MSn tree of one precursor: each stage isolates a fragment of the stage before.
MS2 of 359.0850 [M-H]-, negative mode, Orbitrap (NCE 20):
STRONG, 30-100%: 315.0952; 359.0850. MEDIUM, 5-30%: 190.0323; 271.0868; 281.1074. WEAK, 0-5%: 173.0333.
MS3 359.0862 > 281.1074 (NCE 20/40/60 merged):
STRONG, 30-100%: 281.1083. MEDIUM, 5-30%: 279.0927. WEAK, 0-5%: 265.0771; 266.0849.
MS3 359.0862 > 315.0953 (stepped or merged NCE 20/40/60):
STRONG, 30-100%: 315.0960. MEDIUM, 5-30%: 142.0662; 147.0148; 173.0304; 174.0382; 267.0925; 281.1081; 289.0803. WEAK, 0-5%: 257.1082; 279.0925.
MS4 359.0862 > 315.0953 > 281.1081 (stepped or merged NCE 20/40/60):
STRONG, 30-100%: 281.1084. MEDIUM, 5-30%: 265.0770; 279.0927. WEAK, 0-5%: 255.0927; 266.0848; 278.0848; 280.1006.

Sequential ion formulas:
C21H15N2O2S- -(CH2O2S)-> C20H13N2-
C21H15N2O2S- -(CO2)-> C20H15N2S- -(H2S)-> C20H13N2-
Q: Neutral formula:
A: C21H16N2O2S
Q: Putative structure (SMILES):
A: CC1SC2(C(=O)Nc3ccccc32)N(c2ccc3ccccc3c2)C1=O
